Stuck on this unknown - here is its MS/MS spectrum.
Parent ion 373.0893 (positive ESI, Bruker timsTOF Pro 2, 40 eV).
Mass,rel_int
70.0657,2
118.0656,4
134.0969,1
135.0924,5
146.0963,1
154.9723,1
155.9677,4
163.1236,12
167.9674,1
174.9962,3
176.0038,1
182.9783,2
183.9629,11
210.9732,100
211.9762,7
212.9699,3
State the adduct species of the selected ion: [M+H]+
Ion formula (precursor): C18H18ClN4OS+
Formula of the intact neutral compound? C18H17ClN4OS
Compute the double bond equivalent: 12
2D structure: O=C(c1c[nH]nc1-c1ccc(Cl)s1)N1CCC(Nc2ccccc2)C1
Any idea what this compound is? 1-[3-(5-chlorothiophen-2-yl)-1H-pyrazole-4-carbonyl]-N-phenylpyrrolidin-3-amine
